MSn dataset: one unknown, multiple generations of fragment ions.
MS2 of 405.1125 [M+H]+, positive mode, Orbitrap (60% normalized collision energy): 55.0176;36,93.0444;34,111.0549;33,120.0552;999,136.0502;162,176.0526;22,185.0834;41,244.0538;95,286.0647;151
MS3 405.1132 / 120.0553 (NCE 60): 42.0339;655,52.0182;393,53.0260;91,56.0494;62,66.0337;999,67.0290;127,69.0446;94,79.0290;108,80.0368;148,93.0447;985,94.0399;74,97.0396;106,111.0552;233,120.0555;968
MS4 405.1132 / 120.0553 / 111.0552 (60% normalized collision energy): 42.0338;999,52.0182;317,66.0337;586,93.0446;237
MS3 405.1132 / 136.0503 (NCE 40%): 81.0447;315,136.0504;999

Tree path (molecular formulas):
C20H17N6O2S+, minus C14H11N3O2S gives C6H6N3+
{"formula": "C20H16N6O2S", "smiles": "Cc1sc(NC(=O)c2nccn3ccnc23)nc1-c1ccc2c(c1)CCC(=O)N2"}
